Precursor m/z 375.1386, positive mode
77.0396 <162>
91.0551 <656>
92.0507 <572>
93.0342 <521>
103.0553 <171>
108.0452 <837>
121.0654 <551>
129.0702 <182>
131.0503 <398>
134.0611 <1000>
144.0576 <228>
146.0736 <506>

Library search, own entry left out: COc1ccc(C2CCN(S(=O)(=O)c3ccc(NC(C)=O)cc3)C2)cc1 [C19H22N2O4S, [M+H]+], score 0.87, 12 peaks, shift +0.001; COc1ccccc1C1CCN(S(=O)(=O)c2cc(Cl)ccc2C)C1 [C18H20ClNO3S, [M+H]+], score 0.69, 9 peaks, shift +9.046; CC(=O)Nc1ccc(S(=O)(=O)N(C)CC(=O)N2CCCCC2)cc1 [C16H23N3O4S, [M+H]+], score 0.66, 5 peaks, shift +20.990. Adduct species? [M+H]+. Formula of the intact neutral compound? C19H22N2O4S. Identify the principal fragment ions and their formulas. 134.0611 C8H8NO+; 121.0654 C8H9O+; 93.0342 C6H5O+; 92.0507 C6H6N+; 91.0551 C7H7+. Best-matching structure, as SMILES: COc1ccccc1C1CCN(S(=O)(=O)c2ccc(NC(C)=O)cc2)C1. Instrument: Bruker timsTOF Pro 2. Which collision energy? 60 eV. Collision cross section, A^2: 186.3.
